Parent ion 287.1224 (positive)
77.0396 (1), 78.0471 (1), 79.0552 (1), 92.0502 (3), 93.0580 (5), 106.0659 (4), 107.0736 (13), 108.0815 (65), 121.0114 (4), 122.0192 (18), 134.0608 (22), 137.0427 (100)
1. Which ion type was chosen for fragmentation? [M+H]+
2. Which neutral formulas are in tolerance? C16H18N2OS (+4.0 ppm), C10H20F2N2O3S (-4.0 ppm), C11H24FO3PS (-5.8 ppm), C14H20FO3P (+6.0 ppm); 32 CHNOPSFCl formulas within 10 ppm
3. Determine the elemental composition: C16H18N2OS
4. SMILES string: CSc1ccc(CNC(=O)Cc2ccncc2C)cc1
5. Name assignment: 2-(3-methylpyridin-4-yl)-N-{[4-(methylsulfanyl)phenyl]methyl}acetamide
6. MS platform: Bruker timsTOF Pro 2
7. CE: 40 eV
8. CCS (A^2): 175.2
